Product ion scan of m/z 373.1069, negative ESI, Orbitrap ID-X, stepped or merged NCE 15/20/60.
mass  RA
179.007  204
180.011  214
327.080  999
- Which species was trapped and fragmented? [M+Cl]-
- Neutral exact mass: 338.1379
- Formula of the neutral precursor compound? C18H18N4O3
- Molecular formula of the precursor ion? C18H18ClN4O3-
- What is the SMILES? Cc1cccc(NC(=O)NCCn2nc(-c3ccco3)ccc2=O)c1
